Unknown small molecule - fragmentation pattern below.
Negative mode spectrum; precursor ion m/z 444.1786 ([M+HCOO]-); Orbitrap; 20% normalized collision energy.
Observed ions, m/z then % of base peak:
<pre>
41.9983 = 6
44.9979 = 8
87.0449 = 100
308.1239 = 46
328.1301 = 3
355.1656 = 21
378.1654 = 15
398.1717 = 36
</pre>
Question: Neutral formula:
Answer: C18H26FN3O6
Question: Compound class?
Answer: Nucleosides, nucleotides, and analogues > Pyrimidine nucleosides > Pyrimidine 2-deoxyribonucleosides
Question: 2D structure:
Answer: C1(C)(F)C(OC(=O)C(C)C)C(COC(=O)C(C)C)OC1n1ccc(N)nc1=O
Question: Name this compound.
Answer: Mericitabine
